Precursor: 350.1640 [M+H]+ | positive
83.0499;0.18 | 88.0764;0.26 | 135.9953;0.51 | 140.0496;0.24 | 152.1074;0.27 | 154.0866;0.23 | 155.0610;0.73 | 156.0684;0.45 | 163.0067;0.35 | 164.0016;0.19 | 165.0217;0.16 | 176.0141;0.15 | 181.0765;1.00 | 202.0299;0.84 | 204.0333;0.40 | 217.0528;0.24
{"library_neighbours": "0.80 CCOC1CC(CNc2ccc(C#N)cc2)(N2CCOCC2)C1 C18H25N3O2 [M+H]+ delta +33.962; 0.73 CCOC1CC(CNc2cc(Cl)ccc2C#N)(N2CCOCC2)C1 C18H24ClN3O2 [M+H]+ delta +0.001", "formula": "C18H24ClN3O2", "groups": "tertiary amine; aniline nitrogen; nitrile; benzene ring; morpholine; aryl chloride", "smiles": "CCOC1CC(CNc2ccc(C#N)c(Cl)c2)(N2CCOCC2)C1", "instrument": "Bruker timsTOF Pro 2", "collision_energy": "60 eV", "ccs": "188.2"}
